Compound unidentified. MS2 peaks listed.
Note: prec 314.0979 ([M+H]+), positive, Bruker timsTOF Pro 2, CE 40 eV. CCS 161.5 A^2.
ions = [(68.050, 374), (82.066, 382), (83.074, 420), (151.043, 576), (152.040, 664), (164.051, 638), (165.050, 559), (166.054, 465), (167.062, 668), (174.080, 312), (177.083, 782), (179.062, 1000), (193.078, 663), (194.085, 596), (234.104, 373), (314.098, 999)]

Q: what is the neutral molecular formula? C13H16FN3O3S
Propose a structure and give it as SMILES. CS(=O)(=O)N1CCCN(c2nc3c(F)cccc3o2)CC1
